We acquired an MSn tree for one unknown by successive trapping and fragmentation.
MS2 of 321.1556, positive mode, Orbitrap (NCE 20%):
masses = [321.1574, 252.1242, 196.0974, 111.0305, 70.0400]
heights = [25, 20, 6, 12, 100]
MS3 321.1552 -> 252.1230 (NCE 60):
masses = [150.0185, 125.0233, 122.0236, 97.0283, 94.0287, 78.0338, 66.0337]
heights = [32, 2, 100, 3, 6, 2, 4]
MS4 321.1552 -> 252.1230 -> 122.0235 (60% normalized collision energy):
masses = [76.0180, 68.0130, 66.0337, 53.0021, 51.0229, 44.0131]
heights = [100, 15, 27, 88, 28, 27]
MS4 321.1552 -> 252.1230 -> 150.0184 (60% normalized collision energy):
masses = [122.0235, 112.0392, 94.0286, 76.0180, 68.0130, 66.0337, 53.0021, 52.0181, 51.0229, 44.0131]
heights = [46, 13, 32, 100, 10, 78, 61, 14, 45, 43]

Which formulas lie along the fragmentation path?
C15H21N4O4+ -(C2H3N3)-> C13H18NO4+
- Precursor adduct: [M+H]+
- Molecular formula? C15H20N4O4
- Identity: 3,4,5-triethoxy-N-(4H-1,2,4-triazol-4-yl)benzamide
- Structure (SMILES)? CCOc1cc(C(=O)Nn2cnnc2)cc(OCC)c1OCC
